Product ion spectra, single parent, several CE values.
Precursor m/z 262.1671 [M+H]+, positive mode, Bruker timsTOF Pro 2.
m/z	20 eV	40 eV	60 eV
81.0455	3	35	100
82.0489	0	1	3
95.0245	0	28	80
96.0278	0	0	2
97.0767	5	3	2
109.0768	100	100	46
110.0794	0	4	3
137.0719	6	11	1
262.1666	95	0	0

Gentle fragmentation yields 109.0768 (C6H9N2+) as the main ion, while stronger fragmentation makes 81.0455 (C4H5N2+) the main ion.
1. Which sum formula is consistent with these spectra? C13H19N5O
2. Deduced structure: CCn1ccnc1CNC(=O)c1ccn(C(C)C)n1
